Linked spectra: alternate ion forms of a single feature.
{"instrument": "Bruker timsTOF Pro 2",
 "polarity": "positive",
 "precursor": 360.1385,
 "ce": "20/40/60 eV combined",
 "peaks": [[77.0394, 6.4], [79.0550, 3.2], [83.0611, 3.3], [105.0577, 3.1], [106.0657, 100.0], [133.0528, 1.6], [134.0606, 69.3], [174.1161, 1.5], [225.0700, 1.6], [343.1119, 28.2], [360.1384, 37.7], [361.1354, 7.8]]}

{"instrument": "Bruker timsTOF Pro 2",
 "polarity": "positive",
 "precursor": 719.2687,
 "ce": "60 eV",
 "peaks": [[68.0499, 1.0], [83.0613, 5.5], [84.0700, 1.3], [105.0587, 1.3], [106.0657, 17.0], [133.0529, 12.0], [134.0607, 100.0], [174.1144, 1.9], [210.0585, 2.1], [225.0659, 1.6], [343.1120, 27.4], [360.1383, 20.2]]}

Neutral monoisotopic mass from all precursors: 359.1312 from 360.1385 as [M+H]+, 359.1307 from 719.2687 as [2M+H]+.
1. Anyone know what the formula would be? C18H21N3O3S
2. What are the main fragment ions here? from the [2M+H]+ precursor, 134.0607 C8H8NO+, 106.0657 C7H8N+, 83.0613 C4H7N2+
3. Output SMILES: C(N)(=O)c1ccc(CNC2CCN(S(=O)(=O)c3ccccc3)C2)cc1
